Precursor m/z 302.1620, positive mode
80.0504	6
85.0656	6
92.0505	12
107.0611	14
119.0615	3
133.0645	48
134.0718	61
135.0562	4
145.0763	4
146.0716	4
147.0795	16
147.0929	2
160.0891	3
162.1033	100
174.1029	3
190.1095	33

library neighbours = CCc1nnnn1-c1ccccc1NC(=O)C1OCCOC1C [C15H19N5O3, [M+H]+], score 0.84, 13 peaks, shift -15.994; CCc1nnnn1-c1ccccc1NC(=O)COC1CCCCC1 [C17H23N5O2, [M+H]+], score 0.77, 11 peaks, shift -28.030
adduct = [M+H]+
formula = C15H19N5O2
groups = amide; benzene ring
smiles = CCc1nnnn1-c1ccccc1NC(=O)C1CCCOC1
instrument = Bruker timsTOF Pro 2
collision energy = 40 eV
ccs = 167.4
